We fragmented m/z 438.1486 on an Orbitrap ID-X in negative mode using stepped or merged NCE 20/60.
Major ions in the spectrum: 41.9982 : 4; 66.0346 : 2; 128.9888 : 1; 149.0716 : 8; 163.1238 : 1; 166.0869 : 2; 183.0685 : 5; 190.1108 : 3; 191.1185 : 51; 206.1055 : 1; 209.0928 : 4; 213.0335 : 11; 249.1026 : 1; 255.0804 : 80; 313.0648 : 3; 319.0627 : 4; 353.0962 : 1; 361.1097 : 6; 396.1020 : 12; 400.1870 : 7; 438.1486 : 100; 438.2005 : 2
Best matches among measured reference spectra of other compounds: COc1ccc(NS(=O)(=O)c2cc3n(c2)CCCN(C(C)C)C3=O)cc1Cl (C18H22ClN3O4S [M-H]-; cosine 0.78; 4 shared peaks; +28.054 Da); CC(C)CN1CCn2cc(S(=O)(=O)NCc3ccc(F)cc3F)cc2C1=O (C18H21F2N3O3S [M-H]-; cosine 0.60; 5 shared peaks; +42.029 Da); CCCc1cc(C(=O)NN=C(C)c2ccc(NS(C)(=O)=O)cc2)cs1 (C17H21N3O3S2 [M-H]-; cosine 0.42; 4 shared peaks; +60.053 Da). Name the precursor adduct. [M-H]-. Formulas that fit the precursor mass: C20H29ClF3NO2S (-0.2 ppm), C23H25N3O4S (-1.6 ppm), C12H30N3O12P (-1.9 ppm), C16H32Cl2FNO7 (+4.3 ppm), C15H26FN5O7S (+5.0 ppm); 103 CHNOPSFCl formulas within 5 ppm. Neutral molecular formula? C23H25N3O4S. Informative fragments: 41.9982 = cyanate. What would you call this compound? 1-OXO-N-(4-PHENOXYPHENYL)-2-(PROPAN-2-YL)-1H,2H,3H,4H,5H-PYRROLO[1,2-A][1,4]DIAZEPINE-8-SULFONAMIDE. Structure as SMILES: CC(C)N1CCCn2cc(S(=O)(=O)Nc3ccc(Oc4ccccc4)cc3)cc2C1=O.
